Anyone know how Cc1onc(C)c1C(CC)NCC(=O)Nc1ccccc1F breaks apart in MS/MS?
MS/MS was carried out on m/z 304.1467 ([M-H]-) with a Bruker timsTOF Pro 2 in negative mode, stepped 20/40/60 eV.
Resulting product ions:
90.035 35 C6H4N-
90.038 29
97.067 59
108.046 81 C6H6NO-
110.042 522 C6H5FN-
117.047 28
118.030 525 C7H4NO-
120.045 122 C7H6NO-
120.048 42
147.057 331 C8H7N2O-
167.062 707 C8H8FN2O-
207.092 120
207.097 24
304.147 999 C16H19FN3O2-
CCS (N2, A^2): 172.2
